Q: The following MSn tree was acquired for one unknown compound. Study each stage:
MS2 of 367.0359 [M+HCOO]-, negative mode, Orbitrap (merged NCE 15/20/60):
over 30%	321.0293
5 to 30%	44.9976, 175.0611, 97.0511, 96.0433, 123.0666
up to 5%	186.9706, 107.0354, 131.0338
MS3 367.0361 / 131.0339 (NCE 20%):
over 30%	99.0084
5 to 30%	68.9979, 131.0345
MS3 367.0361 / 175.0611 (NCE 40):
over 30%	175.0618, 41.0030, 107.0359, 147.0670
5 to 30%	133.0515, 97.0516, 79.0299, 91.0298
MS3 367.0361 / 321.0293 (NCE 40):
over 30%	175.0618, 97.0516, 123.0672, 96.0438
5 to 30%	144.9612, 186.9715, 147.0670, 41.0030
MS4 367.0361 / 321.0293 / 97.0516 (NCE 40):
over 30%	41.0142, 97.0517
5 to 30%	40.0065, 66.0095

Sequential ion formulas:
C15H13Cl2N4O3-, minus CH2O2 gives C14H11Cl2N4O-, minus C11H6Cl2O gives C3H5N4-
- MolecularFormula: C14H12Cl2N4O
- Structure, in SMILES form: Cc1nc(NCc2ccc(-c3cc(Cl)cc(Cl)c3)o2)n[nH]1
